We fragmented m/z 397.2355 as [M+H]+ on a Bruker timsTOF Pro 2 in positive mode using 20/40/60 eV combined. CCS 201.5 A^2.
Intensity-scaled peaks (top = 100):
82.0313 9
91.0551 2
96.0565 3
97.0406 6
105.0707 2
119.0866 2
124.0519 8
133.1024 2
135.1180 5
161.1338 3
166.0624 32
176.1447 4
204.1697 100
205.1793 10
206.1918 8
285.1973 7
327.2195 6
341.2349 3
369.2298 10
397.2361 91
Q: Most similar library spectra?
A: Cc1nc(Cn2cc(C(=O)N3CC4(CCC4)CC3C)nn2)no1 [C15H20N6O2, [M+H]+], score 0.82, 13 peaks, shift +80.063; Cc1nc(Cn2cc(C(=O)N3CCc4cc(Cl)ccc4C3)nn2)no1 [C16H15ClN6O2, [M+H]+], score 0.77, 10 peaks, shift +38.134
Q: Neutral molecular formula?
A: C21H28N6O2
Q: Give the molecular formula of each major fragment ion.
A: 206.1918 C14H24N+, 176.1447 C12H18N+, 135.1180 C10H15+, 97.0406 C4H5N2O+, 82.0313 C4H4NO+
Q: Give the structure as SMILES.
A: Cc1nc(Cn2cc(C(=O)N3CCC4(CC3)C3CC5CC(C3)CC4C5)nn2)no1
